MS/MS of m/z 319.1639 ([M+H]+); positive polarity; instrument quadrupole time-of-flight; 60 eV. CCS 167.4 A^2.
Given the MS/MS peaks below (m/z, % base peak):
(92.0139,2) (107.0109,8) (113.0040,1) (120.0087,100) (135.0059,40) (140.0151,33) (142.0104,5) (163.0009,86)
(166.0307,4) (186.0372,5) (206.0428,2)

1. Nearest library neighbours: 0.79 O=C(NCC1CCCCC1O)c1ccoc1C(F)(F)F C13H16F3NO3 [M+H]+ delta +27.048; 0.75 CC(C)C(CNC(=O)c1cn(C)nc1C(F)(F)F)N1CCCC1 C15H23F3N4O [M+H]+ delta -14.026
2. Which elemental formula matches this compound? C15H21F3N2O2
3. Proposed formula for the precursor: C15H22F3N2O2+
4. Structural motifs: amide; tertiary amine; piperidine; furan; trifluoromethyl
5. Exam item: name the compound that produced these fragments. N-[2-(2-ethylpiperidin-1-yl)ethyl]-2-(trifluoromethyl)furan-3-carboxamide
6. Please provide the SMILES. C(C)C1CCCCN1CCNC(=O)c1ccoc1C(F)(F)F
